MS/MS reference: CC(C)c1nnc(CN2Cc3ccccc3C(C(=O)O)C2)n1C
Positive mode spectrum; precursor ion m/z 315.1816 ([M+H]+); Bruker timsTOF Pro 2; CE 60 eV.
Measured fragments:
# intermediate, 5–30 %
77.0388 [C6H5+], 91.0547 [C7H7+], 105.0704 [C8H9+], 110.0720 [C5H8N3+], 111.0796, 119.0499 [C8H7O+], 126.1034 [C6H12N3+], 133.0654 [C9H9O+], 144.0816 [C10H10N+], 162.0923 [C10H12NO+], 190.0868 [C11H12NO2+]
# dominant, > 30 %
103.0549 [C8H7+], 115.0550 [C9H7+], 117.0665, 130.0660 [C9H8N+], 132.0816 [C9H10N+]
Collision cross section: 175.8
